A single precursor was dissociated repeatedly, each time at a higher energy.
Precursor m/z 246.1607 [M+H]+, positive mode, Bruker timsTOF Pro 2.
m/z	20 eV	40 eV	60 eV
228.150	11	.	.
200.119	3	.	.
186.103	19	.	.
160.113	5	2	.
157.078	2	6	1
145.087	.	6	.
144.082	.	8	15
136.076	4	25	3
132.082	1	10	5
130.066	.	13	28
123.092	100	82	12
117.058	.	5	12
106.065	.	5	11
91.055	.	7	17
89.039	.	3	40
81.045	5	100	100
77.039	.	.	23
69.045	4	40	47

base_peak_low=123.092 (C7H11N2+); base_peak_high=81.045 (C4H5N2+)
fragments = 228.150 C14H18N3+, 144.082 C10H10N+, 136.076 C8H10NO+, 130.066 C9H8N+, 123.092 C7H11N2+, 117.058 C8H7N+, 106.065 C7H8N+, 91.055 C7H7+
formula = C14H19N3O
smiles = CC(CCn1cccn1)Nc1cccc(CO)c1
